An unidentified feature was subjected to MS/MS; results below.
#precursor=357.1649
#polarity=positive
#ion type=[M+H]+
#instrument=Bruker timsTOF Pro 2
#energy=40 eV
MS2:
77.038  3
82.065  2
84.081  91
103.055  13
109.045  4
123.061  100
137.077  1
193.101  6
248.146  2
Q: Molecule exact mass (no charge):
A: 356.1570
Q: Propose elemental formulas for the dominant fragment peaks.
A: 123.061 C8H8F+, 103.055 C8H7+, 84.081 C5H10N+
Q: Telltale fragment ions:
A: 109.045 = fluorobenzyl, 84.081 = tetrahydropyridinium (piperidine type), 77.038 = phenyl
Q: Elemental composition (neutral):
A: C17H25FN2O3S
Q: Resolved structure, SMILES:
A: CC(CC(=O)N1CCC(N(C)S(C)(=O)=O)CC1)c1ccc(F)cc1
Q: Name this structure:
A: N-{1-[3-(4-fluorophenyl)butanoyl]piperidin-4-yl}-N-methylmethanesulfonamide
